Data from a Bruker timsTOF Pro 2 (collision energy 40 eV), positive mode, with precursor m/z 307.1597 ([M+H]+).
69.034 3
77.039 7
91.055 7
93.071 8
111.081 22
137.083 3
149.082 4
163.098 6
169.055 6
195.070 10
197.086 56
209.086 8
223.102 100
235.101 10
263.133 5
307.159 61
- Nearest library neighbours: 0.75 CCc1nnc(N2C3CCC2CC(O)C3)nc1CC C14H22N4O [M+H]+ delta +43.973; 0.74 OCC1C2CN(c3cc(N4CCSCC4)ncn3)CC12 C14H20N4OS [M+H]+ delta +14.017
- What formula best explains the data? C15H22N4OS
- Assign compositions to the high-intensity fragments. 235.101 C11H15N4S+; 223.102 C10H15N4S+; 197.086 C8H13N4S+; 195.070 C8H11N4S+; 111.081 C7H11O+
- Which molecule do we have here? N-{2-oxabicyclo[4.2.0]octan-7-yl}-6-(thiomorpholin-4-yl)pyrimidin-4-amine
- SMILES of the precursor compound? c1nc(NC2CC3OCCCC23)cc(N2CCSCC2)n1
